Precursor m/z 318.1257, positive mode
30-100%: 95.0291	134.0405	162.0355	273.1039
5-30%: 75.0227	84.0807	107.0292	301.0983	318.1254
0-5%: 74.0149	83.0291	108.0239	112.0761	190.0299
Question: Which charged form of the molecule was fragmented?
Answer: [M+H]+
Question: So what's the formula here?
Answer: C16H16FN3O3
Question: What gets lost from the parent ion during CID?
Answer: H3N (ammonia) to 301.0983, CH3NO (formamide (or NH3 + CO)) to 273.1039
Question: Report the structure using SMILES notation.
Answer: NC(=O)C1CCN(C(=O)c2cc(-c3cccc(F)c3)no2)CC1
Question: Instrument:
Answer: Bruker timsTOF Pro 2
Question: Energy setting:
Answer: stepped 20/40/60 eV
Question: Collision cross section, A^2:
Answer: 176.5
